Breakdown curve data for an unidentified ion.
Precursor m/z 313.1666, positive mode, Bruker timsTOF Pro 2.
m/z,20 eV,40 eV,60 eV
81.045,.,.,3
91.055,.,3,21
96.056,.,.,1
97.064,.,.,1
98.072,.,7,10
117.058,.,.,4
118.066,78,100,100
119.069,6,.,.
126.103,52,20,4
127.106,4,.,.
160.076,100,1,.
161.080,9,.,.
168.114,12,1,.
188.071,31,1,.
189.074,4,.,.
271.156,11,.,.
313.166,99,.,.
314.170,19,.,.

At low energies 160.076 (C10H10NO+) dominates the spectrum; 118.066 (C8H8N+) does so at high energies.
Q: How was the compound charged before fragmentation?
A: [M+H]+
Q: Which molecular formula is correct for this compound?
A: C17H20N4O2
Q: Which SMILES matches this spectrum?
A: c1nn(CC)c(NC(=O)C2Cc3ccccc3N2C(C)=O)c1C
